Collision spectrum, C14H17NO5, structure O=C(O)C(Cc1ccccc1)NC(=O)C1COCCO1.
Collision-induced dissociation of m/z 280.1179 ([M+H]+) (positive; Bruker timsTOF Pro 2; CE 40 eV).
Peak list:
low (0-5%): 77.039 [C6H5+], 91.055 [C7H7+]
mid (5-30%): 87.045 [C4H7O2+], 103.055 [C8H7+]
high (30-100%): 120.082 [C8H10N+]
Collision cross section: 159.2
